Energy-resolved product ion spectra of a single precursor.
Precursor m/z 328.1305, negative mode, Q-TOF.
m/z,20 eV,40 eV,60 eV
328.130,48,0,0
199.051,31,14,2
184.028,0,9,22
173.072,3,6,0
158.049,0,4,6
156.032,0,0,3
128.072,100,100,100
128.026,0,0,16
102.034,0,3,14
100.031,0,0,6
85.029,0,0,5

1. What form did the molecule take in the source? [M-H]-
2. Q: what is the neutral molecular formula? C17H19N3O4
3. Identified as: 3-methyl-1-[2-(3-methyl-4-oxo-3,4-dihydrophthalazin-1-yl)acetyl]pyrrolidine-3-carboxylic acid
4. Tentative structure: Cn1nc(CC(=O)N2CCC(C)(C(=O)O)C2)c2ccccc2c1=O
